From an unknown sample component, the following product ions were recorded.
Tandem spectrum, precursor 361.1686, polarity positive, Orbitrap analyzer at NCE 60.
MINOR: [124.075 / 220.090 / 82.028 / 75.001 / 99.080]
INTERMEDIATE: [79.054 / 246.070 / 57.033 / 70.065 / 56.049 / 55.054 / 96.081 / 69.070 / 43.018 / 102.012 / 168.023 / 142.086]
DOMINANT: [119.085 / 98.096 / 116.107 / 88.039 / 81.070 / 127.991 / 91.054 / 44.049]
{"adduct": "[M+H]+", "formula": "C18H24N4O2S", "smiles": "CC(C)(c1ccccc1)c1nnc(NC(=O)N2CCCC(CO)C2)s1"}
